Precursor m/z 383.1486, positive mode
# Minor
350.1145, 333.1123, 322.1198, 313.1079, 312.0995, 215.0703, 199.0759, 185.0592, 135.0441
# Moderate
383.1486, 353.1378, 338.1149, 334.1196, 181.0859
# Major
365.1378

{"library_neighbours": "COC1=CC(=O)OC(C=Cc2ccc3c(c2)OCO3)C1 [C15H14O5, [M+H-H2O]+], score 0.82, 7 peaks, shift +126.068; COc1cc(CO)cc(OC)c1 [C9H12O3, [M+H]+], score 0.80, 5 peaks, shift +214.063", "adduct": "[M+H-2H2O]+", "neutral_mass": "418.1628", "formula": "C22H26O8", "fragments": "365.1378 C22H21O5+, 353.1378 C21H21O5+, 181.0859 C10H13O3+", "neutral_losses": "H2O (water) to 365.1378; CH2O (formaldehyde) to 353.1378", "rdbe": "10", "smiles": "COc1cc(C2c3cc4c(cc3C(O)C(CO)C2CO)OCO4)cc(OC)c1OC", "name": "Picropodophyllol", "instrument": "Orbitrap ID-X", "collision_energy": "NCE 15%"}
